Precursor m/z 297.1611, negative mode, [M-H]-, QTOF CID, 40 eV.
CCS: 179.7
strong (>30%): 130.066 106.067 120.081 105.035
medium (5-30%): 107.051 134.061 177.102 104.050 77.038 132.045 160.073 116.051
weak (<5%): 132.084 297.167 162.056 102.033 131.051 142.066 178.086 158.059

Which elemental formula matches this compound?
C18H22N2O2
Which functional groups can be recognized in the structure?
amide; alcohol; aniline nitrogen; benzene ring
Molecular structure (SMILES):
Cc1cccc(C)c1NCC(=O)NCc1cccc(CO)c1
What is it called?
2-[(2,6-dimethylphenyl)amino]-N-{[3-(hydroxymethyl)phenyl]methyl}acetamide
